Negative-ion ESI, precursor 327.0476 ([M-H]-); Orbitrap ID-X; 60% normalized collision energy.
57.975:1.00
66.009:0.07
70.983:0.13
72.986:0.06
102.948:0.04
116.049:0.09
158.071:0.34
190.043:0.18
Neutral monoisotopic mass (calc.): 328.0549. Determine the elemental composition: C16H13ClN4S. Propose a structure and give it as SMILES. c1ccc(C2Nn3c(Cc4ccccc4)nnc3S2)c(Cl)c1.
